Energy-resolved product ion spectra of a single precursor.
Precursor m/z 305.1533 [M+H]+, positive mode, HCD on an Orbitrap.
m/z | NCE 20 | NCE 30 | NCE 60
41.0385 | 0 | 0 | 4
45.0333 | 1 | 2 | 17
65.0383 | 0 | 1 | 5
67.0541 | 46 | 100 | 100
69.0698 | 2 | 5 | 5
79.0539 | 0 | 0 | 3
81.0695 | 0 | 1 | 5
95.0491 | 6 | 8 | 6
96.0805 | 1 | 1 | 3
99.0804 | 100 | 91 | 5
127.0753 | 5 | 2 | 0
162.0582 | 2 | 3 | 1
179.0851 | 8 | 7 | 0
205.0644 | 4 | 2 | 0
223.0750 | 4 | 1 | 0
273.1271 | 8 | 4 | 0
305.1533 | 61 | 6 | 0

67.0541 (C5H7+) becomes the base peak at high energy, while 99.0804 (C6H11O+) holds that role at low energy.
{"fragments": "99.0804 C6H11O+; 67.0541 C5H7+; 45.0333 C2H5O+", "formula": "C13H24N2O4S", "smiles": "COCC1(C(=O)N2CC(C)C(CS(N)(=O)=O)C2)CCC1"}
